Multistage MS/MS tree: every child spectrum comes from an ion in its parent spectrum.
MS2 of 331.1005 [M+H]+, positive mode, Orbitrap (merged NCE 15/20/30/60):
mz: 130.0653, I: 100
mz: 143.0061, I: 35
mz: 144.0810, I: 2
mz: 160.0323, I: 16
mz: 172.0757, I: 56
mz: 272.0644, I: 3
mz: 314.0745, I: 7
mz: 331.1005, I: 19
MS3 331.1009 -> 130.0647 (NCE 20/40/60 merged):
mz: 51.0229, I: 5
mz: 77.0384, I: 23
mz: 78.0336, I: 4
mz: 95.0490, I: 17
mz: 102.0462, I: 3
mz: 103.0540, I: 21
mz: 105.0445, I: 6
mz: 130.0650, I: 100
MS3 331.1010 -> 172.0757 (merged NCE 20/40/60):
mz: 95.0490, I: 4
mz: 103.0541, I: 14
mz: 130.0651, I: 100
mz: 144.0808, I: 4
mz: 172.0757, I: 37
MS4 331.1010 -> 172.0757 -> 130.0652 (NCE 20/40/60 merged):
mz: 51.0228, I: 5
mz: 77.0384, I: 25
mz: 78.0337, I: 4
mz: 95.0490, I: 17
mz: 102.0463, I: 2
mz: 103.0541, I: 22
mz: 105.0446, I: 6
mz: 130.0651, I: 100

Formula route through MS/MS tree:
C18H17ClFN2O+ -(C9H9ClFNO)-> C9H8N+
C18H17ClFN2O+ -(C7H7ClFN)-> C11H10NO+ -(C2H2O)-> C9H8N+
Formula: C18H16ClFN2O. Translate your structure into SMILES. O=C(CCc1ccc2[nH]ccc2c1)NCc1ccc(F)c(Cl)c1. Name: N-[(3-CHLORO-4-FLUOROPHENYL)METHYL]-3-(1H-INDOL-5-YL)PROPANAMIDE.
